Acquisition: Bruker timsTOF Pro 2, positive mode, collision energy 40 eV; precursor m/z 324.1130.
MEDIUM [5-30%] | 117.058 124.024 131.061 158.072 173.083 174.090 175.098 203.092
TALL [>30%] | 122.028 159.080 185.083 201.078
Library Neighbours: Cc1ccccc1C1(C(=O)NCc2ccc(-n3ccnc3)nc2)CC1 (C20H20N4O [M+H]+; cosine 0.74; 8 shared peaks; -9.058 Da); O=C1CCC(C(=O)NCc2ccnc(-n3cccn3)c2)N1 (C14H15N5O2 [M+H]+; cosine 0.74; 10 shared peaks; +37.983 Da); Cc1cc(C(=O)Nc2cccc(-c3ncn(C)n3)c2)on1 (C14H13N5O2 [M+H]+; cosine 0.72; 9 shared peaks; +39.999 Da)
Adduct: [M+H]+
Candidate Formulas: C13H17N5O3S (+1.6 ppm), C12H20Cl2FN5 (-7.0 ppm), C12H22Cl2F3NO (+8.3 ppm), C11H22ClF3NO2P (+8.8 ppm), C10H19Cl2N7O (+9.0 ppm); 56 CHNOPSFCl formulas within 10 ppm
Formula: C13H17N5O3S
Precursor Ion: C13H18N5O3S+
Fragments: 201.078 C10H9N4O+, 185.083 C10H9N4+, 175.098 C9H11N4+, 158.072 C9H8N3+, 122.028 C3H8NO2S+
Groups: amide, sulfonamide, pyridine, pyrazole
Name: 2-(N-methylmethanesulfonamido)-N-{[2-(1H-pyrazol-1-yl)pyridin-4-yl]methyl}acetamide
Smiles: CN(CC(=O)NCc1ccnc(-n2cccn2)c1)S(C)(=O)=O
